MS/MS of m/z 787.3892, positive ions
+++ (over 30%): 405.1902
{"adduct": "[2M+Na]+", "formula": "C21H26N4O3", "fragments": "405.1902 C21H26N4NaO3+", "instrument": "Bruker timsTOF Pro 2", "collision_energy": "40 eV", "ccs": "274.8"}
